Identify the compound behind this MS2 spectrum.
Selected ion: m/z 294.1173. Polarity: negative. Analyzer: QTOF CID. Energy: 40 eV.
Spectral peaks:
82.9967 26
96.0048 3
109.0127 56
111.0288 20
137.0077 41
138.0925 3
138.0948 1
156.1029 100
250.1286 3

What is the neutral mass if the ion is [M-H]-? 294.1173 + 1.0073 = 295.1246 Da.
Considering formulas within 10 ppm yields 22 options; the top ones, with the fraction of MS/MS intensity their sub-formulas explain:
C15H21NO3S +1.2 ppm, 100%
C9H22N5O2PS +4.7 ppm, 100%
C8H18FN7O2S +6.5 ppm, 100%
Parsimony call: C15H21NO3S (+1.2 ppm, RDBE 6) beats C9H22N5O2PS, which covers the fragments equally but needs more heteroatom kinds.
Key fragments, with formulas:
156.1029 C8H14NO2-, loss of C7H6OS
137.0077 C7H5OS-, loss of C8H15NO2
111.0288 C6H7S-, loss of C9H13NO3
109.0127 C6H5S-, loss of C9H15NO3
96.0048 C5H4S-, loss of C10H16NO3
82.9967 C4H3S-, loss of C11H17NO3
Bond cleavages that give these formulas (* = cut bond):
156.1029 *N1CCCC(CCC(=O)O)C1
137.0077 *C(=O)CCc1ccsc1
111.0288 *CCc1ccsc1
109.0127 *CCc1ccsc1
The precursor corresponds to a C15H21NO3S species with structure O=C(O)CCC1CCCN(C(=O)CCc2ccsc2)C1.
